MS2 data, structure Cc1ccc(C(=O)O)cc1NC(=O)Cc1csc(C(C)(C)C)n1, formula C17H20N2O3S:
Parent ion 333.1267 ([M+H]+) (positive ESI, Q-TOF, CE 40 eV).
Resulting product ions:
strong (>30%): 98.0061 [C4H4NS+] 154.0692 [C8H12NS+]
medium (5-30%): 106.0653 [C7H8N+] 134.0606 [C8H8NO+] 156.0660 182.0640 [C9H12NOS+]
weak (<5%): 70.9950 100.0021 112.0218 152.0712 [C8H10NO2+]
CCS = 182.6
